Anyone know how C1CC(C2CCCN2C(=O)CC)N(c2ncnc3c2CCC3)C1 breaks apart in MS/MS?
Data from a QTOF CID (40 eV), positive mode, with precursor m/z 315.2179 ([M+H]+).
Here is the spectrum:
[315.218, 19] C18H27N4O+|[259.192, 5] C15H23N4+|[189.126, 5]|[161.096, 8] C11H13O+|[148.088, 100] C8H10N3+|
[136.087, 17] C7H10N3+|[124.112, 21] C8H14N+|[121.076, 3] C7H9N2+|[107.086, 11] C8H11+|[95.086, 3] C7H11+|
[79.054, 12] C6H7+|[70.065, 6] C4H8N+
Collision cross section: 172.2
